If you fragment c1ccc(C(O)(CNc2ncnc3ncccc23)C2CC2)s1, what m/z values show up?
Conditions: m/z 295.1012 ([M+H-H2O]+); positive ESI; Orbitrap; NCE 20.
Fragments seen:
mz | I(rel) | Annotation
147.066 | 16 | C7H7N4+
149.042 | 6 | C9H9S+
186.102 | 4 | 
228.059 | 22 | 
268.090 | 10 | 
278.075 | 10 | C16H12N3S+
295.101 | 100 | C16H15N4S+
